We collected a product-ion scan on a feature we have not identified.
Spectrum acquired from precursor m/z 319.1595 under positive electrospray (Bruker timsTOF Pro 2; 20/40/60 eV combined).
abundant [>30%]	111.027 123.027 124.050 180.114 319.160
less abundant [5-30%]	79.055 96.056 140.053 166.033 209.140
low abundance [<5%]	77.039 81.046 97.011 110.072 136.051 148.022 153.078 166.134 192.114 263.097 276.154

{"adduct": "[M+H]+", "neutral_mass": "318.1514", "formula": "C16H22N4OS", "groups": "urea; thiophene; pyrazole", "smiles": "Cc1cc(NC(=O)N2CCc3sccc3C2)nn1C(C)CC"}
